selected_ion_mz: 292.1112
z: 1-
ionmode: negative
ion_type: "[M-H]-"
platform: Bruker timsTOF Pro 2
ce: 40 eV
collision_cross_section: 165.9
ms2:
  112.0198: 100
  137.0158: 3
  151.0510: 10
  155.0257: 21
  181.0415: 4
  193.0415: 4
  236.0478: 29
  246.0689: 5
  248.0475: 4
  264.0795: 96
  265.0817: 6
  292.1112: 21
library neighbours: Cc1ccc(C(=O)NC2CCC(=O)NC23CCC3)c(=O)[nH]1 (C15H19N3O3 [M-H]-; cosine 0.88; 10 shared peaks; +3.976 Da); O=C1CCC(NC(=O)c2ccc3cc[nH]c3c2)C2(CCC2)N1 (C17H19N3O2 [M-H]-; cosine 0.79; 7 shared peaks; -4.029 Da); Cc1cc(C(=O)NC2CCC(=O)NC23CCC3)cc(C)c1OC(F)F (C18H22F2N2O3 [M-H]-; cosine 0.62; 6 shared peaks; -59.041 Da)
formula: C14H16FN3O3
groups: amide; lactam; pyridine; aryl fluoride
smiles: O=C1CCC(NC(=O)c2cc(F)cnc2O)C2(CCC2)N1
